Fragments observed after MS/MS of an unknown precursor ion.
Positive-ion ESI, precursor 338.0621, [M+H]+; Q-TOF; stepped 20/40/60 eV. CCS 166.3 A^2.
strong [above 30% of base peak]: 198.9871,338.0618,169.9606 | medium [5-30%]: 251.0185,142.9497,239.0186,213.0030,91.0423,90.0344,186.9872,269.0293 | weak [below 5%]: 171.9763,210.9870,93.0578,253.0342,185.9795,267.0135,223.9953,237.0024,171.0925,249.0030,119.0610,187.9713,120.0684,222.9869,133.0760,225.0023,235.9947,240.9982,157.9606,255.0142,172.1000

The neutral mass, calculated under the [M+H]+ assumption, is 338.0621 - 1.0073 = 337.0548 Da.
The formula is C13H16BrN5O (+3.0 ppm, RDBE 8).
Reading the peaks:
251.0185 C11H12BrN2+, loss of C2H5N3O
239.0186 C10H12BrN2+, loss of C3H5N3O
213.0030 C8H10BrN2+, loss of C5H7N3O
198.9871 C7H8BrN2+, loss of C6H9N3O
169.9606 C6H5BrN+, loss of C7H12N4O
Pretty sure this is 1-(5-bromo-4-methylpyridin-2-yl)-3-[(1H-1,2,3-triazol-1-yl)methyl]pyrrolidin-3-ol, C13H16BrN5O, SMILES n1ccn(CC2(O)CCN(c3cc(C)c(Br)cn3)C2)n1.
